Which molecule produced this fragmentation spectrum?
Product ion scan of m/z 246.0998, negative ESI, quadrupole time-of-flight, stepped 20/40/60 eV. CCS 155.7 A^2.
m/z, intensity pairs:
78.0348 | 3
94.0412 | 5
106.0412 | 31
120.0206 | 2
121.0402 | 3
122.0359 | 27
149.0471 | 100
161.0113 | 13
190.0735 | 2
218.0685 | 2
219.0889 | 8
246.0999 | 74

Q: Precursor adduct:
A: [M-H]-
Q: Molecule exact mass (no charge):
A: 247.1069
Q: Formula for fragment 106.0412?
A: C5H4N3-
Q: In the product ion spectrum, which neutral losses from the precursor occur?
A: CHN (hydrogen cyanide) to 219.0889
Q: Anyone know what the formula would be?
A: C11H13N5O2
Q: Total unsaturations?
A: 8
Q: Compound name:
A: 2-[cyclopropyl({3-methyl-[1,2]oxazolo[5,4-d]pyrimidin-4-yl})amino]acetamide
Q: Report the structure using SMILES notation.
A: Cc1noc2ncnc(N(CC(N)=O)C3CC3)c12
